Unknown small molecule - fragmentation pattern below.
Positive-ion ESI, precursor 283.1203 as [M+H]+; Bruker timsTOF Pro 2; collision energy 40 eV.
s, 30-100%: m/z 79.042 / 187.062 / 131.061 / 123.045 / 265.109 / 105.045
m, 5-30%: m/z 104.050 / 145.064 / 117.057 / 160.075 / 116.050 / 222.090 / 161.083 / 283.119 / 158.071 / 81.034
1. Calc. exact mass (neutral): 282.1117
2. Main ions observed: 187.062 C9H7N4O+, 123.045 C7H7O2+, 79.042 C5H5N+
3. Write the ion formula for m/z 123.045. C7H7O2+
4. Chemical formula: C15H14N4O2
5. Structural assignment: Cc1cc(C(=O)Nc2cc(-c3cccnc3)n[nH]2)c(C)o1
